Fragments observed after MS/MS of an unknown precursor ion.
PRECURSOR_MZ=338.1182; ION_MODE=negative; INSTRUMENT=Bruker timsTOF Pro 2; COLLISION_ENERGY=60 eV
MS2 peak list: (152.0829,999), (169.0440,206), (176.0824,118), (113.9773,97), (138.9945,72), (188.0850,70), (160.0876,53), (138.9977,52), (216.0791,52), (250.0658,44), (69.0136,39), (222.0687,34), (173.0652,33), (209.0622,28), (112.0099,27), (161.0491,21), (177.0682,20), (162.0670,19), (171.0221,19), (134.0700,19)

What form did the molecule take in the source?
[M-H]-
Which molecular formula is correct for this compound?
C15H21N3O4S
Elucidated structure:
c1sc(NC(=O)C2CCCCN2C(=O)CC)nc1CC(=O)OC
What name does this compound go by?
methyl 2-[2-(1-propanoylpiperidine-2-amido)-1,3-thiazol-4-yl]acetate
